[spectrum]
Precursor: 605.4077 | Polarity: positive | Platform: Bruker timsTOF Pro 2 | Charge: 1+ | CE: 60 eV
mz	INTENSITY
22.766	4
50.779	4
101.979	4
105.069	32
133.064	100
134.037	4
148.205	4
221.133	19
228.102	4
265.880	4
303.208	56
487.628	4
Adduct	[2M+H]+
Formula	C18H26N2O2
Groups	amide, tertiary amine, benzene ring, piperazine
Smiles	Cc1ccc(C(=O)N2CCN(C3CCOCC3)CC2)c(C)c1
